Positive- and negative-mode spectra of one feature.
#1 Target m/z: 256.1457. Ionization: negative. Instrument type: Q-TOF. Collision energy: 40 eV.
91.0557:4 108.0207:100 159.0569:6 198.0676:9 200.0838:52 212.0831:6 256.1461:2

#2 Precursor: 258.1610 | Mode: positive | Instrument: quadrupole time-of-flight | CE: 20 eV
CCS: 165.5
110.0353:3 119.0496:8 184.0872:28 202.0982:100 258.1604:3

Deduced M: 257.1530 from 256.1457 as [M-H]-; 257.1537 from 258.1610 as [M+H]+.
{"formula": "C15H19N3O", "fragments": "from the [M+H]+ precursor, 202.0982 C11H12N3O+, 184.0872 C11H10N3+, 119.0496 C8H7O+", "name": "N-[1-(butan-2-yl)-1H-pyrazol-5-yl]-3-methylbenzamide", "smiles": "CCC(C)n1nccc1NC(=O)c1cccc(C)c1"}
